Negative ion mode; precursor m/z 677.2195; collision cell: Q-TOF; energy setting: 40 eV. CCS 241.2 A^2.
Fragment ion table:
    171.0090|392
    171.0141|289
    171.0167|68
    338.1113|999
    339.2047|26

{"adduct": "[2M-H]-", "neutral_mass": "339.1140", "formula": "C16H21NO5S", "smiles": "COc1ccccc1S(=O)(=O)N1C(C(=O)O)CC2CCCCC21", "name": "(2S,3aS,7aS)-1-(2-methoxybenzenesulfonyl)-octahydro-1H-indole-2-carboxylic acid"}
